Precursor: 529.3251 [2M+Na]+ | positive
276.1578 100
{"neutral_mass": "253.1678", "formula": "C14H23NO3", "precursor_ion": "C28H46N2NaO6+", "fragments": "276.1578 C14H23NNaO3+", "instrument": "Bruker timsTOF Pro 2", "collision_energy": "20 eV", "ccs": "232.5"}
